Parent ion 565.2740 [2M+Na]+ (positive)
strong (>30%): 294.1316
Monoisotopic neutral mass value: 271.1420. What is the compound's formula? C13H21NO5. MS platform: Bruker timsTOF Pro 2. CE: 20 eV. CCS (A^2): 223.0.
